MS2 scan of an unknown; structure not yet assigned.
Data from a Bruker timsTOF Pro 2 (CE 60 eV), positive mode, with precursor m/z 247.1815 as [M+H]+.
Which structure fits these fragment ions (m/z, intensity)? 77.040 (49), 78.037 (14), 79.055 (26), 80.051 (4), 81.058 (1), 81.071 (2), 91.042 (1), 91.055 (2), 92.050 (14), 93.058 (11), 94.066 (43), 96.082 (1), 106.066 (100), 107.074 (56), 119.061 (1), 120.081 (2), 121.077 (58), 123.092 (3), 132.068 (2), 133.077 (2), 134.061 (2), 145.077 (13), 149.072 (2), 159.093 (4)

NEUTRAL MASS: 246.1732
PRECURSOR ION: C15H23N2O+
FRAGMENTS: 121.077 C7H9N2+, 107.074 C7H9N+, 106.066 C7H8N+
FORMULA: C15H22N2O
GROUPS: amide, pyridine
SMILES: Cc1ccc(CNC(=O)CCC2CCCC2)cn1
